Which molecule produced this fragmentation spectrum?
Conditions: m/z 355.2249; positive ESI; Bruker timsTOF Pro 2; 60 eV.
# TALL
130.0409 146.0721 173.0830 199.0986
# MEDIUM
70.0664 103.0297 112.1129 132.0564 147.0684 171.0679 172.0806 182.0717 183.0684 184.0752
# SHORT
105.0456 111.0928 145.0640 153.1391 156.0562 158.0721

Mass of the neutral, [M+H]+ basis: 355.2249 - 1.0073 = 354.2176 Da
Candidate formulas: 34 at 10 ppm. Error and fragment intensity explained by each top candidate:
C19H26N6O +2.3 ppm, 98%
C11H30N8O3S +4.1 ppm, 58%
C18H30N2O5 +6.1 ppm, 63%
C19H26N6O (+2.3 ppm, RDBE 10) gives the best fit to the product ions.
Fragment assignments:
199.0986 C11H11N4+, loss of C8H16N2O
183.0684 C10H7N4+, loss of C9H20N2O
182.0717 C11H8N3+, loss of C8H19N3O
173.0830 C9H9N4+, loss of C10H18N2O
171.0679 C9H7N4+, loss of C10H20N2O
147.0684 C7H7N4+, loss of C12H20N2O
132.0564 C7H6N3+, loss of C12H21N3O
130.0409 C7H4N3+, loss of C12H23N3O
112.1129 C7H14N+, loss of C12H13N5O
Annotation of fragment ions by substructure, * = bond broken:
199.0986 *CCN(CC*)c1ccc2nccnc2n1
147.0684 *N(*)c1ccc2nccnc2n1
132.0564 *c1ccc2nccnc2n1
130.0409 *c1ccc2nccnc2n1
Solution: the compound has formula C19H26N6O and SMILES CC(C)N1CCCC(N2CCN(c3ccc4nccnc4n3)CC2)C1=O.
